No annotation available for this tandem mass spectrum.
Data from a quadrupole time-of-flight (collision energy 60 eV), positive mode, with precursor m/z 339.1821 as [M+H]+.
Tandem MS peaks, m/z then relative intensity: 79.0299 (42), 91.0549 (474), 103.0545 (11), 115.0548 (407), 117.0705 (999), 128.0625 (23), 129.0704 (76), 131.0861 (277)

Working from [M+H]+: M = 339.1821 - 1.0073 = 338.1748 Da.
Within 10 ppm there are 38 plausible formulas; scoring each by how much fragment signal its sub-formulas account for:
C12H22N10S -0.4 ppm, 98%
C19H22N4O2 +1.6 ppm, 98%
C18H26O6 +5.6 ppm, 98%
C15H18N10 +9.6 ppm, 98%
Tied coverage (C19H22N4O2 / C18H26O6). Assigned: C19H22N4O2 | +1.6 ppm | RDBE 11
Peak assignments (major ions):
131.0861 C10H11+, loss of C9H12N4O2
129.0704 C10H9+, loss of C9H14N4O2
117.0705 C9H9+, loss of C10H14N4O2
115.0548 C9H7+, loss of C10H16N4O2
91.0549 C7H7+, loss of C12H16N4O2; benzyl/tropylium
Substructure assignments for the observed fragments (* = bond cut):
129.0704 *CC1CC(*)c2ccccc21
117.0705 *C1CC(*)c2ccccc21
115.0548 *C1CC(*)c2ccccc21
The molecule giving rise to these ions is CC(C)C1CC(CNC(=O)c2nccnc2C(N)=O)c2ccccc21 (C19H22N4O2).
